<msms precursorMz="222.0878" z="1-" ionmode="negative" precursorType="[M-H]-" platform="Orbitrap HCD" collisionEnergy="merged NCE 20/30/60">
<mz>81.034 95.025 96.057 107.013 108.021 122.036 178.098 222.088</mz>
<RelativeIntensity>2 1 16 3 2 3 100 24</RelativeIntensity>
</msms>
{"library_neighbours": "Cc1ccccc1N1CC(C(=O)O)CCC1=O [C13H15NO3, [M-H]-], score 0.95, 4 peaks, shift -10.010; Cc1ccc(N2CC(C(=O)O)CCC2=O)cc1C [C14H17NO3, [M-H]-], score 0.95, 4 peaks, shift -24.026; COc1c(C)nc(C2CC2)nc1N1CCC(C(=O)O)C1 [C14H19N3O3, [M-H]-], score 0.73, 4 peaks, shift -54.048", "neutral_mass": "223.0957", "formula": "C10H13N3O3", "fragments": "178.098 C9H12N3O-; 96.057 C4H6N3-", "neutral_losses": "CO2 (carbon dioxide) to 178.098", "rdbe": "6", "smiles": "Cn1cc(N2CC(C(=O)O)CCC2=O)cn1"}
